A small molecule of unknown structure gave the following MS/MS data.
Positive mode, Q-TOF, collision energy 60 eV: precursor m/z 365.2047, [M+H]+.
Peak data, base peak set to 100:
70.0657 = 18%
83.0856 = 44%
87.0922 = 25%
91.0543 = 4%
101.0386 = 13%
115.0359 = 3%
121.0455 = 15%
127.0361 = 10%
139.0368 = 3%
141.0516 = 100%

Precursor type [M+H]+; M(neutral) = 365.2047 - 1.0073 = 364.1974 Da.
Formula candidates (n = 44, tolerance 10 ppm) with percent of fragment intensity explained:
C13H26F2N8S +1.4 ppm, 94%
C20H26F2N2O2 +3.3 ppm, 100%
C15H24F4N6 -6.7 ppm, 94%
Looks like C20H26F2N2O2 is the answer: fragments fit, +3.3 ppm, RDBE 8.
Explained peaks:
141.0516 C8H7F2+, loss of C12H20N2O2
127.0361 C7H5F2+, loss of C13H22N2O2
101.0386 C8H5+, loss of C12H22F2N2O2
91.0543 C7H7+, loss of C13H20F2N2O2; benzyl/tropylium
87.0922 C4H11N2+, loss of C16H16F2O2
83.0856 C6H11+, loss of C14H16F2N2O2
70.0657 C4H8N+, loss of C16H19F2NO2; pyrrolinium (proline/pyrrolidine immonium)
Structure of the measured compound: N-(1-cyclohexanecarbonylpyrrolidin-3-yl)-3-(2,3-difluorophenyl)propanamide, C20H26F2N2O2, Fc1c(F)cccc1CCC(=O)NC1CCN(C(=O)C2CCCCC2)C1.
